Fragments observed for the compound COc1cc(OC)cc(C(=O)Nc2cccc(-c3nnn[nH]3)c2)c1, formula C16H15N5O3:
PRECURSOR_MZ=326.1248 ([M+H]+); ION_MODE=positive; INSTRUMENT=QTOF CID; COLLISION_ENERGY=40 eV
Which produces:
77.039 210 C6H5+
107.049 269 C7H7O+
109.065 95 C7H9O+
122.036 542
124.052 70
137.060 999 C8H9O2+
139.076 57 C8H11O2+
165.055 994 C9H9O3+
Collision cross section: 183.9
